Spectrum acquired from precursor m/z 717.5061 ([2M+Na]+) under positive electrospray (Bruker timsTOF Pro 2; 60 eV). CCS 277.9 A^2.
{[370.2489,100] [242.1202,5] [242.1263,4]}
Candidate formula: C20H33N3O2
Proposed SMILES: COc1ccccc1C(NC(=O)N1CCC(CN(C)C)C1)C(C)(C)C
